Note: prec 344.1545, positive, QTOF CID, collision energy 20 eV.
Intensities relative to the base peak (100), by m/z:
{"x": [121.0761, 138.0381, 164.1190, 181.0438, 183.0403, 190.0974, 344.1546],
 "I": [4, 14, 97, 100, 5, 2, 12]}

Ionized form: [M+H]+. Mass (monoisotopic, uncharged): 343.1467. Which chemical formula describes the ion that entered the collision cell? C17H22N5OS+. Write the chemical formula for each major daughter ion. 181.0438 C8H9N2OS+, 164.1190 C9H14N3+, 138.0381 C7H8NS+, 121.0761 C7H9N2+. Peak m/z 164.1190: C9H14N3+. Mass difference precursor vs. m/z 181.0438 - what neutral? C9H13N3. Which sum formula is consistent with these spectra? C17H21N5OS. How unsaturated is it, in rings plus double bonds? 10. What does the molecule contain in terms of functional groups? urea, pyridine, piperazine, thiazole. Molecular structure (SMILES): O=C(NCc1nc(C2CC2)cs1)N1CCN(c2ccccn2)CC1.
